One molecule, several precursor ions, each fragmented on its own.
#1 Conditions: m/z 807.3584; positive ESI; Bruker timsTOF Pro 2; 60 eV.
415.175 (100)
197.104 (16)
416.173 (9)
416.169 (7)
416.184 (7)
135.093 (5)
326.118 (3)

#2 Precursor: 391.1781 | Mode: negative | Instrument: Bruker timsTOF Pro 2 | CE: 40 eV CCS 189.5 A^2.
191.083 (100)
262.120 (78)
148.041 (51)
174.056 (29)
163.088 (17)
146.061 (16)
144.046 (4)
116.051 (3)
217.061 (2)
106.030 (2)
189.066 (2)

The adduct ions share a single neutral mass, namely 392.1846 from 807.3584 as [2M+Na]+; 392.1854 from 391.1781 as [M-H]-.
formula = C22H24N4O3
fragments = from the [M-H]- precursor, 262.120 C13H16N3O3-; 191.083 C10H11N2O2-; 174.056 C10H8NO2-; 163.088 C9H11N2O-; 148.041 C8H6NO2-
smiles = CCN(Cc1ccc2[nH]ccc2c1)C(=O)NC(C)c1ccc2c(c1)NC(=O)CO2
name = 3-ethyl-3-[(1H-indol-5-yl)methyl]-1-[1-(3-oxo-3,4-dihydro-2H-1,4-benzoxazin-6-yl)ethyl]urea
